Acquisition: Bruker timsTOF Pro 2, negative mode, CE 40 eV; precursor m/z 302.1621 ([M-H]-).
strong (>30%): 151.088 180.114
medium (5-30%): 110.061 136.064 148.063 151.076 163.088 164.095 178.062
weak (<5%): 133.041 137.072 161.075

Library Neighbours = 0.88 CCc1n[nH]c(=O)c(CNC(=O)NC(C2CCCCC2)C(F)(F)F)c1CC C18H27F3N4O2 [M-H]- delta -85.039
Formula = C15H21N5O2
Smiles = CCc1n[nH]c(=O)c(CNC(=O)C2CCC3(C2)N=N3)c1CC
